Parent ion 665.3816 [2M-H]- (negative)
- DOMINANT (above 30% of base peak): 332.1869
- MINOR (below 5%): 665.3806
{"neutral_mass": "333.1940", "formula": "C19H27NO4", "instrument": "Bruker timsTOF Pro 2", "collision_energy": "20 eV", "ccs": "260.6"}
